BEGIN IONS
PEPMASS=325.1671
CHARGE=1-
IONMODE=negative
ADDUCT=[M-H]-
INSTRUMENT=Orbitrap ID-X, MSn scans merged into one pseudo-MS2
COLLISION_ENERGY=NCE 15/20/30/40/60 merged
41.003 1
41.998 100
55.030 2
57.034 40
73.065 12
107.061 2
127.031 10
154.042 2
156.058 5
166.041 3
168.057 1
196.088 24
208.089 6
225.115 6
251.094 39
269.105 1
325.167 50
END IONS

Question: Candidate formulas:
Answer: C18H22N4O2 (+0.3 ppm), C14H27FO7 (+0.9 ppm), C15H23FN4O3 (-3.2 ppm), C13H22F4N4O (+4.3 ppm); 16 CHNOPSFCl formulas within 5 ppm
Question: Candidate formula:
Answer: C15H23FN4O3
Question: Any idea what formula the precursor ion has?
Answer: C15H22FN4O3-
Question: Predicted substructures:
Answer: carbamate; pyrimidine; aryl fluoride
Question: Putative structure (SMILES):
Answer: Cc1nc(N(C)CC2CN(C(=O)OC(C)(C)C)C2)[nH]c(=O)c1F
